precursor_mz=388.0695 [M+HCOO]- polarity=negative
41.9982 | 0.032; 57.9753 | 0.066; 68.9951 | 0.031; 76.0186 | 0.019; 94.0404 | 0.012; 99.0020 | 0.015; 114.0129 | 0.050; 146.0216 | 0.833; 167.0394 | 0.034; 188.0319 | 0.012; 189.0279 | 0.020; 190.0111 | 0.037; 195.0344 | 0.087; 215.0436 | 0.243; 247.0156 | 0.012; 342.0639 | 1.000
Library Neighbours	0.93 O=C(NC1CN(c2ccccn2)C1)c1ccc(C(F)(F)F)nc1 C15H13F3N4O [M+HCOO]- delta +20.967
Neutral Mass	343.0715
Formula	C13H12F3N5OS
Diagnostic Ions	41.9982 = cyanate
Name	N-[1-(5-Methyl-1,3,4-thiadiazol-2-yl)azetidin-3-yl]-6-(trifluoromethyl)pyridine-3-carboxamide
Smiles	Cc1nnc(N2CC(NC(=O)c3ccc(C(F)(F)F)nc3)C2)s1
Instrument	Orbitrap ID-X, MSn scans merged into one pseudo-MS2
Collision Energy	merged NCE 15/20/40/60
